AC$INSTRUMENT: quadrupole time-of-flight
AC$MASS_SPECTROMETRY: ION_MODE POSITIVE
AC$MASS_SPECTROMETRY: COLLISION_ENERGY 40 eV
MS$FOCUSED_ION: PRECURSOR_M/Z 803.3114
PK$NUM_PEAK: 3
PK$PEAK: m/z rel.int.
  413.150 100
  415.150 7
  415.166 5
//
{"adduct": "[2M+Na]+", "formula": "C20H26N2O4S"}
